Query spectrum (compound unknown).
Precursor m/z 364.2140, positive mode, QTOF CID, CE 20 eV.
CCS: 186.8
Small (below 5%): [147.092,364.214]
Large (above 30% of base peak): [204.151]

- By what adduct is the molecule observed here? [M+H]+
- Top-ranked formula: C21H25N5O
- Structure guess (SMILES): c1cc(-c2noc(C(C)N3CCN(Cc4ccncc4)CC3)n2)ccc1C
